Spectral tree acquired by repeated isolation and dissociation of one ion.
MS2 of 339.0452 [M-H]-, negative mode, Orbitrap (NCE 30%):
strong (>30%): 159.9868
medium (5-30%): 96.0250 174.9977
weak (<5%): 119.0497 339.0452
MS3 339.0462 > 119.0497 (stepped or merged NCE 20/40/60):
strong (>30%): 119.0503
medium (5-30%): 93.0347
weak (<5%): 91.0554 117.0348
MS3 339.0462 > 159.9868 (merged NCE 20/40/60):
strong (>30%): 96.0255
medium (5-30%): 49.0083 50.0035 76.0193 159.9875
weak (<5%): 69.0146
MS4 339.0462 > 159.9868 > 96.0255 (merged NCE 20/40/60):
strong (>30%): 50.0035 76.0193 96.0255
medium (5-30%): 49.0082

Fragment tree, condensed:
C14H12FN2O5S- -(C6H5FN2O4S)-> C8H7O-
C14H12FN2O5S- -(C6H10FNO4)-> C8H2NOS-
FORMULA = C14H13FN2O5S
SMILES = O=C(O)C(Cc1ccc(O)cc1)NS(=O)(=O)c1cncc(F)c1
